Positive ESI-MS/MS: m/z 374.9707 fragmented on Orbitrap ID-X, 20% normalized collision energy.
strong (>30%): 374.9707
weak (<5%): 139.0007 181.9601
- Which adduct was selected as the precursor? [M+H]+
- Give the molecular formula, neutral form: C15H8BrFN4S
- Rings/DBs: 13
- Which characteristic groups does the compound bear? benzene ring; aryl fluoride; aryl bromide
- Structural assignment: s1c(-c2ccccc2F)nn2c(-c3ccccc3Br)nnc12
- Compound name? 3-(2-bromophenyl)-6-(2-fluorophenyl)[1,2,4]triazolo[3,4-b][1,3,4]thiadiazole
